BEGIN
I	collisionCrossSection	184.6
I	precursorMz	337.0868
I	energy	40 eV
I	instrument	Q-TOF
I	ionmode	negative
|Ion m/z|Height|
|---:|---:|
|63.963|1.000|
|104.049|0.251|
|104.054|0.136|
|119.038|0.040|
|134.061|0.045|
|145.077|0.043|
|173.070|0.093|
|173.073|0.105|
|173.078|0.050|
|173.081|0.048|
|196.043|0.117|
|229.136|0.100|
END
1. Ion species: [M-H]-
2. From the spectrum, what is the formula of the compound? C15H18N2O5S
3. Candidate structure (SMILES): c1cc(N2CCCS2(=O)=O)ccc1C(=O)N1CCCC1C(=O)O
